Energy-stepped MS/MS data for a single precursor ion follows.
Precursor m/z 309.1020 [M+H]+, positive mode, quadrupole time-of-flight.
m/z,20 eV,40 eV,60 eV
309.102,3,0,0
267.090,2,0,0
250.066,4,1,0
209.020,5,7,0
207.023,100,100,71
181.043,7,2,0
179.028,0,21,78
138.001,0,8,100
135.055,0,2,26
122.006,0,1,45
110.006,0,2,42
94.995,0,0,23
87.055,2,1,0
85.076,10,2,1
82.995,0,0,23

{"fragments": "207.023 C9H7N2O2S+; 179.028 C8H7N2OS+", "formula": "C13H16N4O3S", "smiles": "n1cn(C)c(=O)c2c(C)c(C(=O)NCCNC(C)=O)sc12"}
